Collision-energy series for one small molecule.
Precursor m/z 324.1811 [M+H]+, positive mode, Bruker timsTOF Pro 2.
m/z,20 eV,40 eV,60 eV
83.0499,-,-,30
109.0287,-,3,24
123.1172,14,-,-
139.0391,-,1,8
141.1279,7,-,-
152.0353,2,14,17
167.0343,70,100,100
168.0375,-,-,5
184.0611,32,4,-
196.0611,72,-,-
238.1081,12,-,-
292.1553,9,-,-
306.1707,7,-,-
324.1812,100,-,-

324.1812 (C17H26NO5+) is most intense at low collision energy but is overtaken by 167.0343 (C8H7O4+) at high collision energy.
1. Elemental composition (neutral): C17H25NO5
2. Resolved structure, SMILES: COC(=O)c1oc(C(=O)NCC(C)(C)C2CCOCC2)cc1C
3. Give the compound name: methyl 3-methyl-5-{[2-methyl-2-(oxan-4-yl)propyl]carbamoyl}furan-2-carboxylate
